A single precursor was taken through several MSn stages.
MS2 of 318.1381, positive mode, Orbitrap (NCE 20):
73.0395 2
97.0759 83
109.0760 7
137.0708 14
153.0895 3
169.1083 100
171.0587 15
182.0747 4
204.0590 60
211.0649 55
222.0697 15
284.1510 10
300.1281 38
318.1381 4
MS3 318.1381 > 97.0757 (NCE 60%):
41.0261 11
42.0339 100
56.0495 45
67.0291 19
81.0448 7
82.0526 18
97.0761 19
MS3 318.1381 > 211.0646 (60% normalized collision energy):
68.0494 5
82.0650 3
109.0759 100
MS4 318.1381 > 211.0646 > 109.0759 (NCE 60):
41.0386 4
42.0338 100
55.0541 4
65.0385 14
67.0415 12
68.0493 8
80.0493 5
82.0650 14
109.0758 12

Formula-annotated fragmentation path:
C15H20N5OS+ -(C10H11N3OS)-> C5H9N2+
C15H20N5OS+ -(C7H9N)-> C8H11N4OS+ -(C2H2N2OS)-> C6H9N2+
1. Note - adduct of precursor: [M+H]+
2. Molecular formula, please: C15H19N5OS
3. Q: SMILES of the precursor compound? Cc1cccc(NC(=S)NNC(=O)Cn2nc(C)cc2C)c1
